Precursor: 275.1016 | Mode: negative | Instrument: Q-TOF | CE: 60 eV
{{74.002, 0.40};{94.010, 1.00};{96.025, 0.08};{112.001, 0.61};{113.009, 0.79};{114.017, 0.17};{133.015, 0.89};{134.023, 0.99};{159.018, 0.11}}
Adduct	[M-H]-
Formula	C12H15F3N2O2
Precursor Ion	C12H14F3N2O2-
Fragments	134.023 C5H3F3N-; 133.015 C5H2F3N-; 112.001 C5F2N-; 94.010 C5HFN-; 74.002 C5N-
Rdbe	5
Name	N-[2-(oxolan-3-yl)ethyl]-5-(trifluoromethyl)-1H-pyrrole-2-carboxamide
Smiles	O=C(NCCC1CCOC1)c1ccc(C(F)(F)F)[nH]1
